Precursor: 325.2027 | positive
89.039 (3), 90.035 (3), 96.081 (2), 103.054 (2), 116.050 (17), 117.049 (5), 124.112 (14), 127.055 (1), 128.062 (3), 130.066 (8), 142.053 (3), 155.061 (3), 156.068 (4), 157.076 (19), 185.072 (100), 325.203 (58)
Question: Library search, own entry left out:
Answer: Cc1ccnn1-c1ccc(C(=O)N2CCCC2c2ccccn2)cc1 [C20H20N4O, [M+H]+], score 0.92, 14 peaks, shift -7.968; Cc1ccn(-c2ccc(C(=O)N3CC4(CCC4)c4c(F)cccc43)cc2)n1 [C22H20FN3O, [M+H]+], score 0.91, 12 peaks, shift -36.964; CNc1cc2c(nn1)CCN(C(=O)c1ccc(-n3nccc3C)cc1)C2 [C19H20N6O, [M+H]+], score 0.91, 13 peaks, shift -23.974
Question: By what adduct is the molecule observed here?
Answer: [M+H]+
Question: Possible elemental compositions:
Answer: C16H33FOS2 (-0.8 ppm), C19H24N4O (+1.3 ppm), C11H28N6O3S (+3.3 ppm), C15H32O5S (-5.0 ppm), C19H29FOS (+9.6 ppm); 24 CHNOPSFCl formulas within 10 ppm
Question: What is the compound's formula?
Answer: C19H24N4O
Question: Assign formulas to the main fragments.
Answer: 185.072 C11H9N2O+; 157.076 C10H9N2+; 130.066 C9H8N+; 124.112 C8H14N+; 116.050 C8H6N+
Question: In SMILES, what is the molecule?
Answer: Cc1ccnn1-c1ccc(C(=O)NC2CCN(C3CC3)CC2)cc1
Question: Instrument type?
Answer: Bruker timsTOF Pro 2
Question: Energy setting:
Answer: stepped 20/40/60 eV
Question: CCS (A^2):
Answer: 186.7
